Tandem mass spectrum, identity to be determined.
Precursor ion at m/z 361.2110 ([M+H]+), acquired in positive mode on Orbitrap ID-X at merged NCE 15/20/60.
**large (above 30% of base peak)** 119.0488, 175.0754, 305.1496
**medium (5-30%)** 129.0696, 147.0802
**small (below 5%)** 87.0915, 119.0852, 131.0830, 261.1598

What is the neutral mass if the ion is [M+H]+? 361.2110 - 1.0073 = 360.2037 Da.
A 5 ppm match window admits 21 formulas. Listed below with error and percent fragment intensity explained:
C10H26F2N8O4 -2.2 ppm, 62%
C20H28N2O4 -3.3 ppm, 98%
C16H24N8O2 +4.2 ppm, 84%
C20H28N2O4 accounts for m/z 305.1496 as C16H21N2O4+, something the runner-up C16H24N8O2 cannot do.
Fragment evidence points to C20H28N2O4; deviation -3.3 ppm, 8 rings plus double bonds.
Working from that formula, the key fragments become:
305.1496 C16H21N2O4+, loss of butene (C4H8)
175.0754 C11H11O2+, loss of C9H18N2O2
147.0802 C10H11O+, loss of C10H18N2O3
129.0696 C10H9+, loss of C10H20N2O4
119.0488 C8H7O+, loss of C12H22N2O3
Solution: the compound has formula C20H28N2O4 and SMILES Cc1ccc(C(=O)CCC(=O)N2CCN(C(=O)OC(C)(C)C)CC2)cc1.
